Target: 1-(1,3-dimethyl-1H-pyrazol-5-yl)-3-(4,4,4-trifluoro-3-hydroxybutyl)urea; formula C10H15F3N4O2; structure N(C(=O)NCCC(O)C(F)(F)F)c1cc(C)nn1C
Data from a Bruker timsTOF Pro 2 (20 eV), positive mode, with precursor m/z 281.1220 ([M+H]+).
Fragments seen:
W [0-5%]: 144.0637 [C4H9F3NO+]
M [5-30%]: 112.0874 [C5H10N3+], 281.1226 [C10H16F3N4O2+]
S [30-100%]: 138.0668
Ion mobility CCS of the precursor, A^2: 163.3
